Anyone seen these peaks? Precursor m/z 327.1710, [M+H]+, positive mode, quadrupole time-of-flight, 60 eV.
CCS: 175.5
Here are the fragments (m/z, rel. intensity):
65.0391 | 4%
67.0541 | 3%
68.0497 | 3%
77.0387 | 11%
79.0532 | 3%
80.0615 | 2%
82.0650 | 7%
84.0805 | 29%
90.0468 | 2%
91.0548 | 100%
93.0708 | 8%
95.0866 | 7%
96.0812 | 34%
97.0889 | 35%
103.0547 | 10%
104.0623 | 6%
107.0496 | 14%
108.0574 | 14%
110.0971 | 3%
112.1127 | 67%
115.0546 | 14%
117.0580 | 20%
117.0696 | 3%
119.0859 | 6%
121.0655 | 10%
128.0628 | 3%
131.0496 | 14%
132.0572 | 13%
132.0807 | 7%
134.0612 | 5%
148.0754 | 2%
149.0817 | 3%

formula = C19H22N2O3
smiles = COc1ccccc1C1CC1NC(=O)NCCc1cccc(O)c1
